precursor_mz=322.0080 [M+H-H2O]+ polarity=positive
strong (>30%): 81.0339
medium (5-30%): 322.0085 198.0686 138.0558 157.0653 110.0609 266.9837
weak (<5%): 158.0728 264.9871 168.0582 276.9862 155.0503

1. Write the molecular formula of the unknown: C14H14BrNO4
2. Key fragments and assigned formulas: 138.0558 C7H8NO2+; 110.0609 C6H8NO+; 81.0339 C5H5O+
3. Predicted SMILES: O=C(COc1ccc(Br)cc1CO)NCc1ccco1
4. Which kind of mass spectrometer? Bruker timsTOF Pro 2
5. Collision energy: stepped 20/40/60 eV
6. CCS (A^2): 164.0
